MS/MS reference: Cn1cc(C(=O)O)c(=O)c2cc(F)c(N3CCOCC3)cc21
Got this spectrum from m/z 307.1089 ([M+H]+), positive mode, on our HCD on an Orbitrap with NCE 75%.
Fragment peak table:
Masse 146.040, Int. 7 C9H5FN+ | Masse 147.047, Int. 11 C9H6FN+ | Masse 148.055, Int. 19 C9H7FN+ | Masse 157.076, Int. 7 | Masse 161.063, Int. 6 C10H8FN+ | Masse 162.071, Int. 6 C10H9FN+ | Masse 169.076, Int. 8 | Masse 175.066, Int. 32 C10H8FN2+ | Masse 185.071, Int. 9 C11H9N2O+ | Masse 189.082, Int. 8 C11H10FN2+ | Masse 192.082, Int. 100 | Masse 233.109, Int. 20 C13H14FN2O+ | Masse 245.108, Int. 13 C14H14FN2O+ | Masse 307.110, Int. 24 C15H16FN2O4+
